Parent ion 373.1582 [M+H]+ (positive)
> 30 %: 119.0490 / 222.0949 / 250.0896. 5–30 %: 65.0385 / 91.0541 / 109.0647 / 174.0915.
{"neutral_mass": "372.1508", "candidate_formulas": "C20H24N2O3S (+0.4 ppm), C20H21F5O (-0.9 ppm), C20H22ClFN4 (-2.1 ppm), C16H28F3O2PS (+2.6 ppm), C15H24F4N2O2S (+3.9 ppm); 48 CHNOPSFCl formulas within 5 ppm", "formula": "C20H24N2O3S", "fragments": "250.0896 C13H16NO2S+; 222.0949 C12H16NOS+; 174.0915 C11H12NO+; 119.0490 C8H7O+; 91.0541 C7H7+", "smiles": "COc1ccc(NC(=O)C(CCSC)NC(=O)c2ccc(C)cc2)cc1", "instrument": "Orbitrap ID-X, MSn scans merged into one pseudo-MS2", "collision_energy": "merged NCE 15/20/40/60"}
